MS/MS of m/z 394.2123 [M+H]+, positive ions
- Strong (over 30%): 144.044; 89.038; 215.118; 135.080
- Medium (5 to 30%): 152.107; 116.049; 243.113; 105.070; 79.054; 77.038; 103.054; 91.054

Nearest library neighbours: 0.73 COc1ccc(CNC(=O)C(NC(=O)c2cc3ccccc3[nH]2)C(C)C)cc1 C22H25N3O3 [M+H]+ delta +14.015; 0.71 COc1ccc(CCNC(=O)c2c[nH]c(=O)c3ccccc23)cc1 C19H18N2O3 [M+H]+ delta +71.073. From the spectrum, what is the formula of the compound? C23H27N3O3. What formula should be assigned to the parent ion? C23H28N3O3+. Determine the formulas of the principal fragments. 215.118 C13H15N2O+, 152.107 C9H14NO+, 144.044 C9H6NO+, 135.080 C9H11O+, 89.038 C7H5+. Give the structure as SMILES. COc1ccc(CCNC(=O)C(NC(=O)c2cc3ccccc3[nH]2)C(C)C)cc1. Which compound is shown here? EiM08-08651. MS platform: Orbitrap ID-X, MSn scans merged into one pseudo-MS2. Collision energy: stepped or merged NCE 20/30/40/60.
